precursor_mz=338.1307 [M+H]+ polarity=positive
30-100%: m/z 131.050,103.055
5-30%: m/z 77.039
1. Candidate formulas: C8H19ClF3N7O2 (-2.0 ppm), C19H16FN3O2 (+2.3 ppm), C10H23Cl2F2N5O (-4.0 ppm); 63 CHNOPSFCl formulas within 10 ppm
2. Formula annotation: C19H16FN3O2
3. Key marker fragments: 77.039 = phenyl
4. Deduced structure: C=Cc1ccc(C(=O)NC(C)c2nc(-c3cccc(F)c3)no2)cc1
5. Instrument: Bruker timsTOF Pro 2
6. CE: 40 eV
7. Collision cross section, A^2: 182.3
